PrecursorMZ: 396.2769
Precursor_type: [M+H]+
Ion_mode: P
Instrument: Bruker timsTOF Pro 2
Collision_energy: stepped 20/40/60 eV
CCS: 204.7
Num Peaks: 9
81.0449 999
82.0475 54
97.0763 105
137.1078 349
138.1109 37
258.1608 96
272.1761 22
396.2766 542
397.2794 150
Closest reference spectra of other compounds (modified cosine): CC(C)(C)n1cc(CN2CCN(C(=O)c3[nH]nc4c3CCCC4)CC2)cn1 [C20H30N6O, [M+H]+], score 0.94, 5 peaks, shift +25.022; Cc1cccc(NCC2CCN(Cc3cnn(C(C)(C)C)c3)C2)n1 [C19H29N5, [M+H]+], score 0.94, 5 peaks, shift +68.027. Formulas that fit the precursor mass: C23H33N5O (+2.8 ppm), C18H39FN3O3P (-4.3 ppm), C19H39ClFN3O2 (-4.7 ppm), C20H39F2NO2S (+6.7 ppm); 25 CHNOPSFCl formulas within 10 ppm. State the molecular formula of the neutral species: C23H33N5O. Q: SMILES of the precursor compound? CC(C)(C)n1cc(CN2CCN(CC(=O)N3CCCc4ccccc43)CC2)cn1. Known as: 2-{4-[(1-tert-butyl-1H-pyrazol-4-yl)methyl]piperazin-1-yl}-1-(1,2,3,4-tetrahydroquinolin-1-yl)ethan-1-one.
